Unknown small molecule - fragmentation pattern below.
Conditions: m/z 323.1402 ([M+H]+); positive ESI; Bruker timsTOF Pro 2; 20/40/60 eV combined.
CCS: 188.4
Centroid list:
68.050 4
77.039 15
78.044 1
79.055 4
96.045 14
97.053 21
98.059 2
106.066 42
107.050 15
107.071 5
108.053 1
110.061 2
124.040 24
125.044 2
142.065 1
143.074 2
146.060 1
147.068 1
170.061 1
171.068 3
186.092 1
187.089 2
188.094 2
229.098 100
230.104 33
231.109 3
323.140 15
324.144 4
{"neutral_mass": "322.1317", "precursor_ion": "C19H19N2O3+", "fragments": "229.098 C13H13N2O2+, 124.040 C6H6NO2+, 107.050 C7H7O+, 106.066 C7H8N+, 97.053 C5H7NO+", "formula": "C19H18N2O3", "smiles": "Cc1nc(C)c(C(=O)Nc2ccc(COc3ccccc3)cc2)o1"}
